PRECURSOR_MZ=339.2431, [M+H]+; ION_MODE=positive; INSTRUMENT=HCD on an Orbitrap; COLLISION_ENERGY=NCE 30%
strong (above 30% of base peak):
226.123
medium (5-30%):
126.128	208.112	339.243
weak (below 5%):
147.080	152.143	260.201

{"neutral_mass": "338.2358", "formula": "C22H30N2O", "rdbe": "9", "smiles": "CC1CCCC(C)N1CCCC(O)(c1ccccc1)c1ccccn1", "name": "Pirmenol"}
